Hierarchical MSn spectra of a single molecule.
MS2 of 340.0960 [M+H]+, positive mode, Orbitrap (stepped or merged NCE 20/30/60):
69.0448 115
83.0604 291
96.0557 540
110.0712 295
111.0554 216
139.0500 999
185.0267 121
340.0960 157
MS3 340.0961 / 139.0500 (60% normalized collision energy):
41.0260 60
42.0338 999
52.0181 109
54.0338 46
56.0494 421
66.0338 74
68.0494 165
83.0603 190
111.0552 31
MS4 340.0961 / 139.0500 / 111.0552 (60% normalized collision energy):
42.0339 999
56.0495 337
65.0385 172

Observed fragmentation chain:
C14H18N3O5S+, minus C8H11NO3S gives C6H7N2O2+, minus CO gives C5H7N2O+
Question: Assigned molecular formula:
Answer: C14H17N3O5S
Question: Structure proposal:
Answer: CCOc1ccc(S(=O)(=O)NC(C(=O)O)c2cnn(C)c2)cc1
